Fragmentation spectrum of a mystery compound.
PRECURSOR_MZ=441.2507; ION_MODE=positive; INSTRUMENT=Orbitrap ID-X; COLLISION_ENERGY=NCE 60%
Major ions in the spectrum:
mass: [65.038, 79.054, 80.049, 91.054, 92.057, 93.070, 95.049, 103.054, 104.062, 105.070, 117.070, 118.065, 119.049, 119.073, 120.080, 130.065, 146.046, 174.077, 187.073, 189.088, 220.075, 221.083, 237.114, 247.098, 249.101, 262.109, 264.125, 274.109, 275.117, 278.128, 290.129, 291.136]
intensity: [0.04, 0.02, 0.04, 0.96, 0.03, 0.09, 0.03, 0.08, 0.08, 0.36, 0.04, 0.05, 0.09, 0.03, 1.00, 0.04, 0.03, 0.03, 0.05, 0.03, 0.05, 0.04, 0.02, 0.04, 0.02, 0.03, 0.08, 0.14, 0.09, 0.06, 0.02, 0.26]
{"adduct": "[M+H]+", "precursor_ion": "C25H29N8+", "fragments": "291.136 C16H15N6+, 275.117 C16H13N5+, 274.109 C16H12N5+, 120.080 C8H10N+, 105.070 C8H9+, 103.054 C8H7+, 93.070 C7H9+, 91.054 C7H7+", "diagnostic_ions": "91.054 = benzyl/tropylium", "formula": "C25H28N8", "rdbe": "16", "groups": "primary amine; tertiary amine; benzene ring; piperazine; pyrimidine", "smiles": "NCc1cccc(CNc2ncnc3c(N4CCN(Cc5ccccc5)CC4)ncnc23)c1"}
